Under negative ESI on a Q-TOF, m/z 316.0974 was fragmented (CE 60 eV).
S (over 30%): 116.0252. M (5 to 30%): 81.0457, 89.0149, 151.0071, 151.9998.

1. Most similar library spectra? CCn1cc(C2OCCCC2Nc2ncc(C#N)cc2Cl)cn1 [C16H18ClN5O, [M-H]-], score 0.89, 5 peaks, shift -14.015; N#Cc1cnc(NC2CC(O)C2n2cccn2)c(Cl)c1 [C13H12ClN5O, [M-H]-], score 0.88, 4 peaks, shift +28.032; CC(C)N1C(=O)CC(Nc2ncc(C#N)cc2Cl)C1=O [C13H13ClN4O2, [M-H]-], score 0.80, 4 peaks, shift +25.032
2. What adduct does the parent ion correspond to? [M-H]-
3. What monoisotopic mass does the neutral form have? 317.1043
4. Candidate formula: C15H16ClN5O
5. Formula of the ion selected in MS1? C15H15ClN5O-
6. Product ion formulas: 151.0071 C7H4ClN2-, 116.0252 C6H2N3-, 89.0149 C5HN2-, 81.0457 C4H5N2-
7. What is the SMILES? Cn1cc(C2OCCCC2Nc2ncc(C#N)cc2Cl)cn1
